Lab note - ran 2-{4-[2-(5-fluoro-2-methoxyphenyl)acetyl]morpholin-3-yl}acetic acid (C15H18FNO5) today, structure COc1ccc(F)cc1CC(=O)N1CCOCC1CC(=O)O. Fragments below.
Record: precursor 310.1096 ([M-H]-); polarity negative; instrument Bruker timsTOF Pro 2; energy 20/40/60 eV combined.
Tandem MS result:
strong (>30%): 144.0666 [C6H10NO3-]
medium (5-30%): 124.0326 [C7H5FO-]
weak (<5%): 83.0143 [C4H3O2-]
Ion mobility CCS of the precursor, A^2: 168.7
